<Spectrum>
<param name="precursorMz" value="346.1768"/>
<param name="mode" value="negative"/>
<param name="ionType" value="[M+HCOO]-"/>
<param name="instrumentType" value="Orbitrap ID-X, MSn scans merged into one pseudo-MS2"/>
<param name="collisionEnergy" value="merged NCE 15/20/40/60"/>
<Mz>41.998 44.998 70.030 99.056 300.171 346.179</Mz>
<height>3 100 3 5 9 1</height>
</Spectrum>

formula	C17H23N3O2
smiles	C1(=O)CN(C(=O)NC2CCC(C)(C)c3ccccc32)CCN1
